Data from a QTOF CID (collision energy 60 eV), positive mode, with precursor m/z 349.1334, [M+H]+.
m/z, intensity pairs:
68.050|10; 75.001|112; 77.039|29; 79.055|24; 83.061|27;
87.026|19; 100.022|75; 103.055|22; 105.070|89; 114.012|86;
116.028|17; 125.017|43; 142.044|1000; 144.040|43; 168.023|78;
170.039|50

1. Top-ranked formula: C16H20N4O3S
2. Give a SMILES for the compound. COC(=O)CCCc1nnc(NC(=O)NC(C)c2ccccc2)s1
